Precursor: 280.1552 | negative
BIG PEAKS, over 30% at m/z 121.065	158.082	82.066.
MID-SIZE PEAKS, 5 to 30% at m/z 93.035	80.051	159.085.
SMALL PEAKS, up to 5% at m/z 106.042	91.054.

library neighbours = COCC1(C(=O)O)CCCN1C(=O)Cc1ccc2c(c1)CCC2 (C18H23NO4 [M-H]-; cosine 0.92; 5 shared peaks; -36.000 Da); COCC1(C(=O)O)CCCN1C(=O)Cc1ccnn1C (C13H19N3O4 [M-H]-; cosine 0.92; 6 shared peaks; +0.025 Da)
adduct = [M-H]-
neutral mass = 281.1627
candidate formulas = C13H25F2NOS (-0.1 ppm), C15H23NO4 (-0.8 ppm), C11H19N7O2 (+8.7 ppm), C13H20FN5O (-9.6 ppm); 13 CHNOPSFCl formulas within 10 ppm
formula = C15H23NO4
precursor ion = C15H22NO4-
smiles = COCC1(C(=O)O)CCCN1C(=O)CC1=CCCCC1
name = 1-[2-(cyclohex-1-en-1-yl)acetyl]-2-(methoxymethyl)pyrrolidine-2-carboxylic acid
instrument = Bruker timsTOF Pro 2
collision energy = 40 eV
ccs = 171.2
